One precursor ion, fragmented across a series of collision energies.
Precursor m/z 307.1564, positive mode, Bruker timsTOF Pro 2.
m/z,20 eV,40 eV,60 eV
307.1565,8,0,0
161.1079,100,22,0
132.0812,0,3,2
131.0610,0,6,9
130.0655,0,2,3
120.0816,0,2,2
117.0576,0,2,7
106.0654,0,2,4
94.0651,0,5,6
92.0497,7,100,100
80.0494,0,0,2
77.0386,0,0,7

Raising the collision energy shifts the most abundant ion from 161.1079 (C10H13N2+) to 92.0497 (C6H6N+).
Adduct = [M+H]+
Fragments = 161.1079 C10H13N2+; 92.0497 C6H6N+
Formula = C18H18N4O
Smiles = C1CC1N(Cc1cccnc1)Cc1nc(-c2ccccc2)no1
